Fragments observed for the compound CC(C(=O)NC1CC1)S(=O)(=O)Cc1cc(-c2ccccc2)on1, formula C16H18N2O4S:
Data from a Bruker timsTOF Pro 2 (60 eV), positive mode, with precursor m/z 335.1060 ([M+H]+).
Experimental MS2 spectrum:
77.0398: 100
80.0141: 2
89.0397: 3
91.0553: 7
94.0661: 2
95.0612: 7
98.0608: 9
102.0475: 4
103.0552: 91
104.0504: 6
105.0345: 84
112.0768: 5
115.0550: 13
116.0627: 7
117.0576: 3
123.0928: 7
130.0661: 48
131.0499: 20
158.0606: 6
159.0690: 4
Collision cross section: 178.5
